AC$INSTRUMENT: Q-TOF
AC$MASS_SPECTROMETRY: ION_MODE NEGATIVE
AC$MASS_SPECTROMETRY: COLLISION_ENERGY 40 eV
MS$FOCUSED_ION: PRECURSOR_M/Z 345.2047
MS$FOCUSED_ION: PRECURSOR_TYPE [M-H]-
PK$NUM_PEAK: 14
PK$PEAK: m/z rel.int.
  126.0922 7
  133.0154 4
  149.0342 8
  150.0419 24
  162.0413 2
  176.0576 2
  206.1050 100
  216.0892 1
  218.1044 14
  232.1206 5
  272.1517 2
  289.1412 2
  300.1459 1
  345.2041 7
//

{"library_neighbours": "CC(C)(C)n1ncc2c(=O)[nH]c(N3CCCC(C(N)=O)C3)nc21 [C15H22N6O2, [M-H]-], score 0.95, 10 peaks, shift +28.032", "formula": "C17H26N6O2", "smiles": "CC(C)(C)n1ncc2c(=O)[nH]c(N3CCCC(C(=O)NCC)C3)nc21"}
